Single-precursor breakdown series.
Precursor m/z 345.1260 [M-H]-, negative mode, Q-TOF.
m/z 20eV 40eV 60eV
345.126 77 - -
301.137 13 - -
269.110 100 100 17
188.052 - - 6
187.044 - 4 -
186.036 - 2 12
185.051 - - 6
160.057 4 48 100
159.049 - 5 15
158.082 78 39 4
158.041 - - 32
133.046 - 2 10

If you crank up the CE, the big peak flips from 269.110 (C16H14FN2O-) to 160.057 (C10H7FN-).
Q: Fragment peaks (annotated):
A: 301.137 C17H18FN2O2-; 269.110 C16H14FN2O-; 186.036 C11H5FNO-; 160.057 C10H7FN-; 159.049 C10H6FN-; 158.082 C7H12NO3-; 158.041 C10H5FN-
Q: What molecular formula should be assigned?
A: C18H19FN2O4
Q: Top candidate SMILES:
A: COCC1(C(=O)O)CCN(C(=O)c2c[nH]cc2-c2ccc(F)cc2)C1
